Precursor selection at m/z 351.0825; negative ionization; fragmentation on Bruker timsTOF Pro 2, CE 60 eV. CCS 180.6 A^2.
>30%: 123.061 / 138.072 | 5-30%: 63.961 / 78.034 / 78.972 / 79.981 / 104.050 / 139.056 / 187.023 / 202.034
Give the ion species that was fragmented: [M-H]-. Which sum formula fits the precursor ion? C16H16FN2O4S-. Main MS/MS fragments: 202.034 C8H9FNO2S-, 123.061 C8H8F-, 104.050 C7H6N-, 79.981 H2NO2S-, 78.034 C5H4N-. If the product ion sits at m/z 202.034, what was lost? C8H7NO2. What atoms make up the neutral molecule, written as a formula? C16H17FN2O4S. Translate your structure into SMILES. Cc1cc(S(=O)(=O)NC(Cc2ccncc2)C(=O)O)cc(C)c1F. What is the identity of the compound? 2-(4-fluoro-3,5-dimethylbenzenesulfonamido)-3-(pyridin-4-yl)propanoic acid.
